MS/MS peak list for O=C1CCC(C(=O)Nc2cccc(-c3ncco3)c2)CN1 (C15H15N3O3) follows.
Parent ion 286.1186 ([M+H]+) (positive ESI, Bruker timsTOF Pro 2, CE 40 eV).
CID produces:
intense, 30-100%: 161.072 [C9H9N2O+] | moderate, 5-30%: 70.066 [C4H8N+]	98.061 [C5H8NO+]	144.046 [C9H6NO+]	159.056 [C9H7N2O+]	187.051 [C10H7N2O2+]	197.071 [C12H9N2O+]	215.082 [C12H11N2O2+]	229.098 [C13H13N2O2+] | faint, 0-5%: 106.066 [C7H8N+]	116.049 [C8H6N+]	132.069 [C8H8N2+]	173.071 [C10H9N2O+]	257.091 [C14H13N2O3+]
CCS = 158.2
